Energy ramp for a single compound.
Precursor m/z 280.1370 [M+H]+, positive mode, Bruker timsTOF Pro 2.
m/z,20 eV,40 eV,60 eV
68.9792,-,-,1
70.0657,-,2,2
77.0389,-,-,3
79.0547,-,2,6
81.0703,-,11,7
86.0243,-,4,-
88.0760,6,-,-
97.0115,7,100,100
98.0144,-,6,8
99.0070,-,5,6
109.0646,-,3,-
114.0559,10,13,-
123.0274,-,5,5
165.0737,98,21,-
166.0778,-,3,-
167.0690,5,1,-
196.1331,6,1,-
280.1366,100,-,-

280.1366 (C15H22NO2S+) is most intense at low collision energy but is overtaken by 97.0115 (C5H5S+) at high collision energy.
{"fragments": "165.0737 C10H13S+; 114.0559 C5H8NO2+; 97.0115 C5H5S+; 81.0703 C6H9+", "formula": "C15H21NO2S", "smiles": "O=C(N1CCC(O)C1)C1(c2cccs2)CCCCC1"}
